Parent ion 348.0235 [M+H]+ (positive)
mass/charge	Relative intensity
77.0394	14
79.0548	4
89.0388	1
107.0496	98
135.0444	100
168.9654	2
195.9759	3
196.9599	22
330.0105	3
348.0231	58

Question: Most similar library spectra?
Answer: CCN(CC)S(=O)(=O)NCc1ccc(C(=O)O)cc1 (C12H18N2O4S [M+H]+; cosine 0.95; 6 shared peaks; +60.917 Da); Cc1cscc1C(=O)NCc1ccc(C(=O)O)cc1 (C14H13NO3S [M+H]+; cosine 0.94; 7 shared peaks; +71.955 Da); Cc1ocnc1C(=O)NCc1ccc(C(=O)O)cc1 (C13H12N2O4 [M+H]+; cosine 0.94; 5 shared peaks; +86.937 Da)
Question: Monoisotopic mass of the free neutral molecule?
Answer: 347.0157
Question: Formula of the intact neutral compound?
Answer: C16H14BrNO3
Question: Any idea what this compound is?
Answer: 4-{[(2-bromo-4-methylphenyl)formamido]methyl}benzoic acid
Question: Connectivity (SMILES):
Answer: Cc1ccc(C(=O)NCc2ccc(C(=O)O)cc2)c(Br)c1
Question: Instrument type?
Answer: Bruker timsTOF Pro 2
Question: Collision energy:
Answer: 20/40/60 eV combined
Question: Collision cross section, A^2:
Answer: 175.8
